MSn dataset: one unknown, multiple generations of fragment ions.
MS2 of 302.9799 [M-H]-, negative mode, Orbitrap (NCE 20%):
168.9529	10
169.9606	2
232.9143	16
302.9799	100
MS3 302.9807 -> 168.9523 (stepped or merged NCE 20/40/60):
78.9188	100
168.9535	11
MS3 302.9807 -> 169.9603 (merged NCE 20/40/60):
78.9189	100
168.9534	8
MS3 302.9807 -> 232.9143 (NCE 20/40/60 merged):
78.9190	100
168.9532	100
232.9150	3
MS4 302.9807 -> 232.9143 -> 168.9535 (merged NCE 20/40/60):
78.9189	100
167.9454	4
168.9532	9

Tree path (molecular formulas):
C10H12BrN2O2S- -(C4H8NO2S)-> C6H4BrN-
C10H12BrN2O2S- -(C4H7NO2S)-> C6H5BrN-
C10H12BrN2O2S- -(C4H8N)-> C6H4BrNO2S- -(O2S)-> C6H4BrN-
Question: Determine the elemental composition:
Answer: C10H13BrN2O2S
Question: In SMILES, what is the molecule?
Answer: O=S(=O)(Nc1ccc(Br)cc1)N1CCCC1
Question: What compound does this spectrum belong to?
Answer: N-(4-bromophenyl)pyrrolidine-1-sulfonamide
